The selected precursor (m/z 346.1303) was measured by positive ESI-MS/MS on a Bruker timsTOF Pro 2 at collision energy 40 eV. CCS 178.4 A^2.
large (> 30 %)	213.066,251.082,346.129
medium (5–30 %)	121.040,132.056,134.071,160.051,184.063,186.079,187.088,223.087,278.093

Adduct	[M+H]+
Neutral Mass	345.1226
Precursor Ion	C19H16N5O2+
Fragments	213.066 C12H9N2O2+; 134.071 C7H8N3+; 132.056 C7H6N3+
Formula	C19H15N5O2
Smiles	Cc1nnc2ccc(C(=O)Nc3cccc(Oc4ccncc4)c3)cn12
